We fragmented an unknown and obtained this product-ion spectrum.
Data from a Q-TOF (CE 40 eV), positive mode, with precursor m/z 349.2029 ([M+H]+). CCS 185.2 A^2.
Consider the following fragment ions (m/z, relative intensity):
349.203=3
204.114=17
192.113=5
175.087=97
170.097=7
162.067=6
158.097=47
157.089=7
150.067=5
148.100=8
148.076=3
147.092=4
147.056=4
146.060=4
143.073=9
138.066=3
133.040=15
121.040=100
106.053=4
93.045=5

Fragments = 204.114 C11H14N3O+, 175.087 C10H11N2O+, 158.097 C11H12N+, 157.089 C11H11N+, 148.100 C9H12N2+, 143.073 C10H9N+, 133.040 C7H5N2O+, 121.040 C6H5N2O+
Formula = C21H24N4O
Groups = amide; aniline nitrogen; benzene ring; pyridine; indole
Smiles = N(CC1CC1)c1ccc(C(=O)NCCc2c[nH]c3cccc(C)c23)cn1
Name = 6-[(cyclopropylmethyl)amino]-N-[2-(4-methyl-1H-indol-3-yl)ethyl]pyridine-3-carboxamide
